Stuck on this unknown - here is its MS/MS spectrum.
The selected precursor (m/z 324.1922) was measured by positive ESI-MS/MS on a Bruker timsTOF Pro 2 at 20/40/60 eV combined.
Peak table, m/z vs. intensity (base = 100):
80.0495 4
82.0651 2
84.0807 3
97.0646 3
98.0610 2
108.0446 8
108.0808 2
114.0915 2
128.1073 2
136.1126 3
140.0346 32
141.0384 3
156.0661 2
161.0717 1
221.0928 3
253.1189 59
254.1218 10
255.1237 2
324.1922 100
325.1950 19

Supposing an [M+H]+ ion, M works out to 324.1922 - 1.0073 = 323.1849 Da.
24 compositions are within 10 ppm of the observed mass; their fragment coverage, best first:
C16H25N3O4 +1.3 ppm, 79%
C9H25N9O2S -0.8 ppm, 76%
C14H27F2N3OS +2.0 ppm, 73%
C11H26ClN7O2 +3.9 ppm, 68%
Since C16H25N3O4 explains more fragment intensity than any rival, it was chosen (+1.3 ppm, RDBE 6).
Here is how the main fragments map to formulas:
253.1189 C12H17N2O4+, loss of pyrrolidine (C4H9N)
221.0928 C11H13N2O3+, loss of C5H13NO
140.0346 C6H6NO3+, loss of C10H20N2O
108.0446 C6H6NO+, loss of C10H20N2O3
80.0495 C5H6N+, loss of C11H20N2O4
Possible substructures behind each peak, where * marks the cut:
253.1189 *CC1CC(OC)CN1C(=O)c1cc(COC)on1
140.0346 *C(=O)c1cc(COC)on1
With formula C16H25N3O4, the structure that explains the spectrum is C1CCN(CC2CC(OC)CN2C(=O)c2cc(COC)on2)C1.
